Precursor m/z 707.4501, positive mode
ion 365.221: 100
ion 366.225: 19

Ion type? [2M+Na]+
Top-ranked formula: C21H30N2O2
Proposed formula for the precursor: C42H60N4NaO4+
Which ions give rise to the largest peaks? 365.221 C21H30N2NaO2+
MS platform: Bruker timsTOF Pro 2
Energy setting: 20 eV
Collision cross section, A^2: 275.3
